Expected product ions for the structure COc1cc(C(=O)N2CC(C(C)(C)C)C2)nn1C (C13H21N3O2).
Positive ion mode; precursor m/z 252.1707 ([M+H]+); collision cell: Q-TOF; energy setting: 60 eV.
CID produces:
| m/z | rel. int. |
|---|---|
| 79.0300 | 2 |
| 81.0457 | 8 |
| 96.0328 | 43 |
| 124.0278 | 94 |
| 139.0512 | 100 |
